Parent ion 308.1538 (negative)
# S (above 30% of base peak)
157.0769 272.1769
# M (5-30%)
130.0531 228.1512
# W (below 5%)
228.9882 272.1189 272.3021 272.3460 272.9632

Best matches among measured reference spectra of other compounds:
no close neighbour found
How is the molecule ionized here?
[M+Cl]-
exact_mass_neutral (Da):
273.1841
Possible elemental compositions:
C16H23N3O (+1.0 ppm), C15H28ClNO (-5.6 ppm), C9H20FN9 (+6.7 ppm); 6 CHNOPSFCl formulas within 10 ppm
What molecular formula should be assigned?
C16H23N3O
What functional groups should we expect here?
tertiary amine, benzene ring, morpholine, imidazole
Deduced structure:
CC1CN(CCCc2nc3ccccc3[nH]2)CC(C)O1
What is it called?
2-{3-[(2R,6S)-2,6-dimethylmorpholin-4-yl]propyl}-1H-1,3-benzodiazole
MS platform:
Bruker timsTOF Pro 2
CE:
40 eV
Collision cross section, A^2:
185.6
